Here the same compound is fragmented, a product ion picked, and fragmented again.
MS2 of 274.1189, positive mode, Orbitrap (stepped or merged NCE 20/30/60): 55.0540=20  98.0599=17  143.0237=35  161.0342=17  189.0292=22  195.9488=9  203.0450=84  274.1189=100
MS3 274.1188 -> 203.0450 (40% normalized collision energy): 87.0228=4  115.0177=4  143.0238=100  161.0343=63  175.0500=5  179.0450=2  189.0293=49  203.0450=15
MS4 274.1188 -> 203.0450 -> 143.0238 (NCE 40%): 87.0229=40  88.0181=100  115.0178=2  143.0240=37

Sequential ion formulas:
C14H16N3O3+ -(C4H9N)-> C10H7N2O3+ -(C2H4O2)-> C8H3N2O+
ADDUCT	[M+H]+
FORMULA	C14H15N3O3
SMILES	COC(=O)c1n[nH]c2ccc(C(=O)N3CCCC3)cc12
